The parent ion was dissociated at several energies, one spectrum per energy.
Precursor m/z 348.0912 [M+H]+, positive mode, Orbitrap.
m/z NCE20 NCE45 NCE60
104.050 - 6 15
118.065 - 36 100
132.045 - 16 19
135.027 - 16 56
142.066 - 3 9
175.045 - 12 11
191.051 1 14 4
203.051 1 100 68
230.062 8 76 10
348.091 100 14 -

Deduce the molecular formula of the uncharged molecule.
C18H13N5OS
Best-matching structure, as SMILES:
Cc1cccc(-c2nnc3sc(Cc4noc5ccccc45)nn23)c1
Library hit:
3-{[3-(3-methylphenyl)[1,2,4]triazolo[3,4-b][1,3,4]thiadiazol-6-yl]methyl}-1,2-benzisoxazole
